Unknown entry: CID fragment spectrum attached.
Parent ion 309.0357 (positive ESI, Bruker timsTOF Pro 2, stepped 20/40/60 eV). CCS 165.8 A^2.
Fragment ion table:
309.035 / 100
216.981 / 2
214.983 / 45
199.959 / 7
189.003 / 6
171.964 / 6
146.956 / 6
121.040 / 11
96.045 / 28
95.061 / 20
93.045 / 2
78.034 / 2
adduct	[M+H]+
formula	C12H13BrN4O
groups	amide; pyridine; pyrazole; aryl bromide
smiles	CC(C)c1n[nH]c(C(=O)Nc2ccncc2)c1Br
